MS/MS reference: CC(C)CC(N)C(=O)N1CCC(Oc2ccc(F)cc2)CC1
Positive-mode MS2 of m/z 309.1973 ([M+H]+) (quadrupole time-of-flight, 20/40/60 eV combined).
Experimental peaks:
mz,intensity,formula
309.1979,35,C17H26FN2O2+
292.1709,3,C17H23FNO2+
196.1138,100,C11H15FNO+
86.0967,63,C5H12N+
84.0810,26,C5H10N+
